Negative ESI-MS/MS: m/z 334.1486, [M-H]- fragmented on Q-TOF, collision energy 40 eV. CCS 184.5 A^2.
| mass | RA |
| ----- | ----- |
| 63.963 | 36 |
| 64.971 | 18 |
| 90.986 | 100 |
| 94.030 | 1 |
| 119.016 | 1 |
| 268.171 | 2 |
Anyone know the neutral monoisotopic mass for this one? 335.1555
Molecular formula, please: C18H25NO3S
State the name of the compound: N-{[1-(3-methylphenyl)cyclopentyl]methyl}-1,1-dioxo-1lambda6-thiolane-3-carboxamide
SMILES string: Cc1cccc(C2(CNC(=O)C3CCS(=O)(=O)C3)CCCC2)c1
